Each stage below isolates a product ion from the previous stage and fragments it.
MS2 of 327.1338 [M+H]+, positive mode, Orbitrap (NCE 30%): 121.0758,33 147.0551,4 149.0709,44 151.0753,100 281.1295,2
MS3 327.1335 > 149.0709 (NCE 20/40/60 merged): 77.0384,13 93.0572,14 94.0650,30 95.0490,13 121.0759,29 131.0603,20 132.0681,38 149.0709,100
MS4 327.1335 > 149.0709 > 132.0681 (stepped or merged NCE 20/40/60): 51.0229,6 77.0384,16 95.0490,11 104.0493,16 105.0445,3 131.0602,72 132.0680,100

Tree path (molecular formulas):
C18H19N2O4+ -(C10H10O3)-> C8H9N2O+ -(HO)-> C8H8N2+
formula: C18H18N2O4
smiles: COc1ccc(CC(=O)N2CC(=O)Nc3ccccc32)cc1OC
